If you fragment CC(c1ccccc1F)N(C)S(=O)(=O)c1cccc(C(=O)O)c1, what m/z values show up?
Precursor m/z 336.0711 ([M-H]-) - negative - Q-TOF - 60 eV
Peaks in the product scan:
```
63.9632: 37
64.9706: 44
75.0242: 28
93.9978: 24
95.0306: 100
```
